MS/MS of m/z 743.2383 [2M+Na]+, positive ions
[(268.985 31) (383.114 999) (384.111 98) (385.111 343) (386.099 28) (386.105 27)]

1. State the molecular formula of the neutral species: C19H21ClN2O3
2. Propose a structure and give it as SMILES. CC(C)(C(=O)N1CCN(C(=O)c2ccc(Cl)o2)CC1)c1ccccc1
3. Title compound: 1-[4-(5-chlorofuran-2-carbonyl)piperazin-1-yl]-2-methyl-2-phenylpropan-1-one
4. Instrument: Bruker timsTOF Pro 2
5. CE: 20/40/60 eV combined
6. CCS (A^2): 258.1
